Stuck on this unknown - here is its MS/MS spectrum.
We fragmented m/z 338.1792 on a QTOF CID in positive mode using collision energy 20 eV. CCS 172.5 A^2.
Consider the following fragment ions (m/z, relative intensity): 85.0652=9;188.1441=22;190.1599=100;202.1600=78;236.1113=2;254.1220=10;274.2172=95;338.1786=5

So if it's [M+H]+, the molecule itself is 338.1792 - 1.0073 = 337.1719 Da.
Candidates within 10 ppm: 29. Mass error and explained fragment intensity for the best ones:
C15H28FNO4S -1.1 ppm, 100%
C18H27NO3S +2.3 ppm, 100%
C12H28N5O2PS +5.3 ppm, 100%
Candidate C18H27NO3S preferred (+2.3 ppm, RDBE 6); candidates such as C15H28FNO4S achieve the same coverage only with more heteroatom kinds.
Taking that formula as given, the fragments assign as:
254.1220 C13H20NO2S+, loss of C5H8O
190.1599 C13H20N+, loss of C5H8O3S
188.1441 C13H18N+, loss of C5H10O3S
85.0652 C5H9O+, loss of C13H19NO2S
Fragment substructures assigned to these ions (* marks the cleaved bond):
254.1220 *S(=O)(=O)N1CCC(c2ccccc2)C(CC)C1
190.1599 *N1CCC(c2ccccc2)C(CC)C1
188.1441 *N1CCC(c2ccccc2)C(CC)C1
85.0652 *C1CCOCC1
The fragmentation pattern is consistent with CCC1CN(S(=O)(=O)C2CCOCC2)CCC1c1ccccc1, formula C18H27NO3S.
